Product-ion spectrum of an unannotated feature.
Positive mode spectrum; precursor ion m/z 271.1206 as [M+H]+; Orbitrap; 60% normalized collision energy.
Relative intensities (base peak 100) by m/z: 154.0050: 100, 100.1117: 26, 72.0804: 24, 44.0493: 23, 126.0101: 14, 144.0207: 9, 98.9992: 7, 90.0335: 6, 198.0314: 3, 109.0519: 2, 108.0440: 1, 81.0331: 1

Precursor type [M+H]+; M(neutral) = 271.1206 - 1.0073 = 270.1133 Da.
Of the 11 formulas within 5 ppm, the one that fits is C13H19ClN2O2 (-0.7 ppm, RDBE 5).
Fragment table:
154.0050 C7H5ClNO+, loss of C6H15NO
144.0207 C6H7ClNO+, loss of C7H13NO
126.0101 C6H5ClN+, loss of C7H15NO2
100.1117 C6H14N+, loss of C7H6ClNO2
90.0335 C6H4N+, loss of C7H16ClNO2
72.0804 C4H10N+, loss of C9H10ClNO2
44.0493 C2H6N+, loss of C11H14ClNO2
Fragment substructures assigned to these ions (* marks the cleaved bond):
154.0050 *C(=O)c1ccc(N)cc1Cl
126.0101 *c1ccc(N)cc1Cl
100.1117 *CCN(CC)CC
90.0335 *c1ccc(N)cc1*
What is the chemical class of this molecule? Benzene and substituted derivatives / Benzoic acids and derivatives
Assigned: Chloroprocaine / C13H19ClN2O2 / CCN(CC)CCOC(=O)c1ccc(N)cc1Cl
